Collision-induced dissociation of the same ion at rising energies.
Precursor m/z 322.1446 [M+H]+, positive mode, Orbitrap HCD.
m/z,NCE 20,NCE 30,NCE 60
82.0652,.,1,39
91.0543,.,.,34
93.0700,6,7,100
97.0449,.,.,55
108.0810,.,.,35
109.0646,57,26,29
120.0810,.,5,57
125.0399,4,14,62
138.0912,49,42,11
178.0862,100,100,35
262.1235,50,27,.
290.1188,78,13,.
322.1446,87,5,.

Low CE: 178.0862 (C10H12NO2+) most intense. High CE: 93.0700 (C7H9+) most intense.
{"formula": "C17H20FNO4", "smiles": "COC(=O)C1CC12CCN(C(=O)COc1ccc(F)cc1)CC2"}
